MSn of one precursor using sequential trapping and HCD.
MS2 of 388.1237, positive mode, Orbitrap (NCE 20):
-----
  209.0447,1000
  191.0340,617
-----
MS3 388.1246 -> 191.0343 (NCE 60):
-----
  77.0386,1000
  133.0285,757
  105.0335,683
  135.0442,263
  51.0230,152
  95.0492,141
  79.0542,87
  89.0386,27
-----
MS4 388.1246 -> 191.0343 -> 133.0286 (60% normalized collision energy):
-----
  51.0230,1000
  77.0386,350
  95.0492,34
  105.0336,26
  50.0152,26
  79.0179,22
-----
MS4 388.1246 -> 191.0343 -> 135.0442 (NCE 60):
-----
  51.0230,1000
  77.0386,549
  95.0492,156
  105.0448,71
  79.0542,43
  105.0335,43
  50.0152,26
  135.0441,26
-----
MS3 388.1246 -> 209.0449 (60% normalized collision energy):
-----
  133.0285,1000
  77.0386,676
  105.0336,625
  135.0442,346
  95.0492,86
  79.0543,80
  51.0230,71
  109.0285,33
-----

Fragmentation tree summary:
C16H22NO10+ -(C6H15NO6)-> C10H7O4+ -(C2H2O2)-> C8H5O2+
C16H22NO10+ -(C6H15NO6)-> C10H7O4+ -(C2O2)-> C8H7O2+
C16H22NO10+ -(C6H13NO5)-> C10H9O5+
- In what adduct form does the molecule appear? [M+NH4]+
- Formula: C16H18O10
- Molecule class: Organic oxygen compounds > Organooxygen compounds > Carbohydrates and carbohydrate conjugates
- Structure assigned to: Thyrsifloside
- SMILES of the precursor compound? O=C(O)C=Cc1cc2c(cc1OC1OC(CO)C(O)C(O)C1O)OCO2
